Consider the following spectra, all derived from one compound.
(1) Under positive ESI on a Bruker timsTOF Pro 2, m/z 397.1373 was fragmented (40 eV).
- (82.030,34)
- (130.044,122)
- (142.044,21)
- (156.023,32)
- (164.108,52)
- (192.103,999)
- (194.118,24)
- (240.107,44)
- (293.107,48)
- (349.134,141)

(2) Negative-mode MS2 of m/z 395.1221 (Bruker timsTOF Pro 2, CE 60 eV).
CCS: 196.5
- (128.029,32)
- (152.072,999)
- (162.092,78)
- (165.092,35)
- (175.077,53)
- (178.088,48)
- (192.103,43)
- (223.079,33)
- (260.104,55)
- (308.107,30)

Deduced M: 396.1300 from 397.1373 as [M+H]+, 396.1294 from 395.1221 as [M-H]-.
1. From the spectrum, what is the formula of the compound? C17H24N4O3S2
2. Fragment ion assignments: from the [M-H]- precursor, 192.103 C11H14NO2-; 178.088 C10H12NO2-; 175.077 C11H11O2-; 162.092 C10H12NO-; 152.072 C8H10NO2-
3. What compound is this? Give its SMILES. C(CCSC)(C(=O)Nc1nnc(CC)s1)N1C(=O)C2CCCCC2C1=O
